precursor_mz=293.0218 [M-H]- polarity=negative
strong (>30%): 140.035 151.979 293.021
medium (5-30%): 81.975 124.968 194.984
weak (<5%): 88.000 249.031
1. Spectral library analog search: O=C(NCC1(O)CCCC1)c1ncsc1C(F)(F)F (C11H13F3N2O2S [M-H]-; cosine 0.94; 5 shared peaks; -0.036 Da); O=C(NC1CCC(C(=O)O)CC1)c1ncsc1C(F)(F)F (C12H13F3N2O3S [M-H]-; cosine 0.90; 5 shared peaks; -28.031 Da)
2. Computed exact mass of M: 294.0286
3. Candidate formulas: C9H12Cl2N4O3 (+1.5 ppm), C10H9F3N2O3S (+1.6 ppm), C8H12ClN4O4P (+2.1 ppm), C11H8FN4O3P (-9.3 ppm), C12H8ClFN4O2 (-9.9 ppm); 73 CHNOPSFCl formulas within 10 ppm
4. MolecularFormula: C10H9F3N2O3S
5. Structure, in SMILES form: O=C(NCC1(C(=O)O)CC1)c1ncsc1C(F)(F)F
6. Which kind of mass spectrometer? Bruker timsTOF Pro 2
7. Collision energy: 20/40/60 eV combined
8. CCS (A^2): 172.2
